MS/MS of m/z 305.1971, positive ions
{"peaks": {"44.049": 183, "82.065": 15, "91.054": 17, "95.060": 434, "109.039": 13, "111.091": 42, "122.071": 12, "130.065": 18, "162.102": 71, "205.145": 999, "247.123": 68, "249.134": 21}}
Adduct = [M+H]+
Neutral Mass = 304.1899
Formula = C16H24N4O2
Precursor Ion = C16H25N4O2+
Neutral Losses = C5H8O2 (a Boc group, as isobutene + CO2) to 205.145
Smiles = CC(C)(C)OC(=O)N1CC2CN(c3cc(C)ncn3)CC2C1
Name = tert-butyl 5-(6-methylpyrimidin-4-yl)hexahydropyrrolo[3,4-c]pyrrole-2(1H)-carboxylate
Instrument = Orbitrap ID-X
Collision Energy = 60% (normalized)
